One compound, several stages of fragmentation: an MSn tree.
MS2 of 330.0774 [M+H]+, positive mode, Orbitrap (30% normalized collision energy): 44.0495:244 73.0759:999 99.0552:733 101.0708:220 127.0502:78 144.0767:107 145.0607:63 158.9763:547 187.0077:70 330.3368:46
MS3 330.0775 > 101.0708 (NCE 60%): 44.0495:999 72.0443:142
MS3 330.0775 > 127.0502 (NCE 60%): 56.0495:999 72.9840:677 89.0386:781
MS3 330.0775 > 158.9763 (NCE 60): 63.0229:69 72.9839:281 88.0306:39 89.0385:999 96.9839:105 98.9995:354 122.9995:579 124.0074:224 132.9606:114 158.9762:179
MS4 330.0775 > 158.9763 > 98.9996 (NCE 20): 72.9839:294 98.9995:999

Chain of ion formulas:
C14H18Cl2N3O2+ -(C10H9Cl2NO)-> C4H9N2O+
C14H18Cl2N3O2+ -(C9H11Cl2N)-> C5H7N2O2+
C14H18Cl2N3O2+ -(C7H13N3O2)-> C7H5Cl2+ -(C2HCl)-> C5H4Cl+
Formula: C14H17Cl2N3O2
Name: N-[1-(2,4-dichlorophenyl)propan-2-yl]-3-oxopiperazine-1-carboxamide
Smiles: CC(Cc1ccc(Cl)cc1Cl)NC(=O)N1CCNC(=O)C1
